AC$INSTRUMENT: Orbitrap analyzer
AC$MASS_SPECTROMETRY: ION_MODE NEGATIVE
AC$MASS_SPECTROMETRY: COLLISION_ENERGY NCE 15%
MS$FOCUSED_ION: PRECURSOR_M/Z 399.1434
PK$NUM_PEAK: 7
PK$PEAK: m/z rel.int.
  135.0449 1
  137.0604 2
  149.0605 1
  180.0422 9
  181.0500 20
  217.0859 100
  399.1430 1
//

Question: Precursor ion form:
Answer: [M-H]-
Question: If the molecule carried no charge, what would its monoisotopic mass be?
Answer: 400.1522
Question: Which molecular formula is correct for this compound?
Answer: C22H24O7
Question: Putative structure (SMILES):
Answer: O1CC2=C(C=C1C=CC)CC(O)C(C)(OC(=O)c1c(C)cc(O)cc1OC)C2=O
Question: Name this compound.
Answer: Kasanosin C
